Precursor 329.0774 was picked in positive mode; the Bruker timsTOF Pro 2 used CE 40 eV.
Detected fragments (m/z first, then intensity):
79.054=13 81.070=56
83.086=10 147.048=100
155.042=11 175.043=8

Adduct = [M+H]+
Formula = C14H14F2N2O3S
Groups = sulfone; benzene ring; aryl fluoride
Smiles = O=S1(=O)CCCC(Cc2nc(-c3ccc(F)cc3F)no2)C1
